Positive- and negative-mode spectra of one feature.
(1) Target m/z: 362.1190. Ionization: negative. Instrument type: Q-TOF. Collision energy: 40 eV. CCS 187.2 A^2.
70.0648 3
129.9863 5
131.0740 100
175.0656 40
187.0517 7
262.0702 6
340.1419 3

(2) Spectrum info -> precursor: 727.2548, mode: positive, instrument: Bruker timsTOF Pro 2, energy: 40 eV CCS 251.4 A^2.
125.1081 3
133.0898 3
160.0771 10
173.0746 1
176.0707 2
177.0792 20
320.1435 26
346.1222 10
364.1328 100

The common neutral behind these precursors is 363.1263 from 362.1190 as [M-H]-; 363.1238 from 727.2548 as [2M+H]+.
formula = C17H21N3O4S
fragments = from the [M-H]- precursor, 131.0740 C9H9N-
smiles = CC(C)Cn1cnc(S(=O)(=O)N2CCCc3cc(C(=O)O)ccc32)c1
